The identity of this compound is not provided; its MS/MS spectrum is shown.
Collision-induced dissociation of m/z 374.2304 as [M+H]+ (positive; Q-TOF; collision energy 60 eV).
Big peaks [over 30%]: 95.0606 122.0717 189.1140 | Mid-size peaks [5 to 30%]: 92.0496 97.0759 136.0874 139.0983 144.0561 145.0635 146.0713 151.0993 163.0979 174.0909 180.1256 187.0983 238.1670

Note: [M+H]+ assumed; M = 374.2304 - 1.0073 = 373.2231 Da.
Candidate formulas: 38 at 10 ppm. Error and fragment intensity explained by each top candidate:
C18H27N7O2 +1.3 ppm, 100%
C16H26F3N7 +7.9 ppm, 95%
C23H27N5 -9.4 ppm, 97%
Coverage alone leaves C18H27N7O2 and C23H27N5 tied. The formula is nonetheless C18H27N7O2 (+1.3 ppm, RDBE 9).
Main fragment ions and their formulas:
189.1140 C10H13N4+, loss of C8H15N3O2
180.1256 C8H14N5+, loss of C10H14N2O2
163.0979 C8H11N4+, loss of C10H17N3O2
151.0993 C7H11N4+, loss of C11H17N3O2
139.0983 C6H11N4+, loss of C12H17N3O2
136.0874 C7H10N3+, loss of C11H18N4O2
122.0717 C6H8N3+, loss of C12H20N4O2
95.0606 C5H7N2+, loss of C13H21N5O2
92.0496 C6H6N+, loss of C12H22N6O2
Structure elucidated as COC1CN(c2ccnc(N(C)C)n2)CC1NC(=O)CCc1cnn(C)c1; its formula is C18H27N7O2.
